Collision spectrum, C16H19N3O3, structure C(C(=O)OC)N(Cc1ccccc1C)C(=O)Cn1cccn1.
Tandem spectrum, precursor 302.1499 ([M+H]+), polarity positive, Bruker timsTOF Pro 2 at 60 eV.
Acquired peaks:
105.0703 (100, C8H9+), 77.0389 (54, C6H5+), 79.0546 (42, C6H7+), 103.0546 (31, C8H7+)
CCS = 167.9
